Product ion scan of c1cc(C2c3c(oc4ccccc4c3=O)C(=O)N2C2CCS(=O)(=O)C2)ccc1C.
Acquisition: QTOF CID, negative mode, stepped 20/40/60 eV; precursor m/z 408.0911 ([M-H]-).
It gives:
big peaks [30-100%]: 290.083 | mid-size peaks [5-30%]: 145.030,262.087 | small peaks [0-5%]: 101.040,116.051,129.035,247.076,408.090
